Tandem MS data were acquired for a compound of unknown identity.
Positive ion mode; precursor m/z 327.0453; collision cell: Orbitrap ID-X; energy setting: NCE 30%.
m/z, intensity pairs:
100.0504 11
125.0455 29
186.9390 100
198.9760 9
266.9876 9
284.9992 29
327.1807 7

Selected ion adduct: [M+H]+
What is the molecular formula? C12H15BrN4O2
Structure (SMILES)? Cc1cc(Br)oc1C(=O)NCc1nncn1C(C)C
